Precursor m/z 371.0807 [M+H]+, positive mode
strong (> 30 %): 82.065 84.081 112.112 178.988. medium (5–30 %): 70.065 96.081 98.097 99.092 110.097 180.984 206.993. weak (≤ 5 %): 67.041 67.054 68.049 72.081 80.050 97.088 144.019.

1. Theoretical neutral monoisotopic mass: 370.0730
2. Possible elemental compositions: C14H18ClF3N2O2S (+1.2 ppm), C15H21Cl2FO5 (-4.3 ppm), C16H25Cl2FS2 (-6.6 ppm); 163 CHNOPSFCl formulas within 10 ppm
3. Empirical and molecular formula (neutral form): C14H18ClF3N2O2S
4. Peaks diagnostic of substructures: 84.081 = tetrahydropyridinium (piperidine type)
5. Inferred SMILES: CCN1CCCC(NS(=O)(=O)c2ccc(Cl)c(C(F)(F)F)c2)C1
6. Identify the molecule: 4-chloro-N-(1-ethylpiperidin-3-yl)-3-(trifluoromethyl)benzene-1-sulfonamide
7. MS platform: Bruker timsTOF Pro 2
8. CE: 60 eV
9. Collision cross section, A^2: 183.9
